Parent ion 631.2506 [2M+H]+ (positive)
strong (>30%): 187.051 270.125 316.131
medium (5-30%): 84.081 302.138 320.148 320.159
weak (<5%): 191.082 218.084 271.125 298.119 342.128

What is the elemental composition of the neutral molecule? C16H17N3O4
Can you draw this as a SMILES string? c1(-c2noc(C)n2)cccc(C(=O)N2CCCCC2C(=O)O)c1
Instrument: Bruker timsTOF Pro 2
Energy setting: 40 eV
Collision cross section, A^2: 241.9
